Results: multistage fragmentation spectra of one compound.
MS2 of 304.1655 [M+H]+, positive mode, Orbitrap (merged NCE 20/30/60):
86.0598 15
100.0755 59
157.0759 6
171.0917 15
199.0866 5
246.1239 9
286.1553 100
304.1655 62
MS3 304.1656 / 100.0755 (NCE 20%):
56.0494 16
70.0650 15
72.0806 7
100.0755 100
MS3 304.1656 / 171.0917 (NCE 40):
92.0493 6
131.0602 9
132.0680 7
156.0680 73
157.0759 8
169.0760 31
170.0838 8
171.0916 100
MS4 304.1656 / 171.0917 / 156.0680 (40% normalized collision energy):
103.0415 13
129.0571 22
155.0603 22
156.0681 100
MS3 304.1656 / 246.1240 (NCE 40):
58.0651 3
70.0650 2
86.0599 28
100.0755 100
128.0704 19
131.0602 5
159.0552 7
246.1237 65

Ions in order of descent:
C16H22N3O3+, minus C11H12N2O2 gives C5H10NO+
C16H22N3O3+, minus C5H11NO3 gives C11H11N2+, minus CH3 gives C10H8N2+
C16H22N3O3+, minus C3H6O gives C13H16N3O2+
- Determine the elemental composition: C16H21N3O3
- SMILES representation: CCC(O)c1nc2ccccc2n1CC(=O)N1CCOCC1
